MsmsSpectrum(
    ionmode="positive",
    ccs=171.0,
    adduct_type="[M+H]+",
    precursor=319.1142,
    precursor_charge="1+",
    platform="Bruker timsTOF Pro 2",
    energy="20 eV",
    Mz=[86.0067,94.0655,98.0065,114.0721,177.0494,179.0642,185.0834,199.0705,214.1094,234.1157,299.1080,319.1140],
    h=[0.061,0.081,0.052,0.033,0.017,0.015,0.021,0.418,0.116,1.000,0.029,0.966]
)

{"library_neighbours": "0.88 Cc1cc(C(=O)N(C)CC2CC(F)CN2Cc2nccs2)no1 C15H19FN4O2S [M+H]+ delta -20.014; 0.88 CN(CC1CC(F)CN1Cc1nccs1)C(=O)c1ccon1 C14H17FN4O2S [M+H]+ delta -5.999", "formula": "C14H15FN6S", "fragments": "234.1157 C11H13FN5+; 214.1094 C11H12N5+; 199.0705 C9H12FN2S+; 114.0721 C6H9FN+; 98.0065 C4H4NS+; 94.0655 C6H8N+; 86.0067 C3H4NS+", "rdbe": "10", "smiles": "N#Cc1cnc(NCC2CC(F)CN2Cc2nccs2)cn1"}
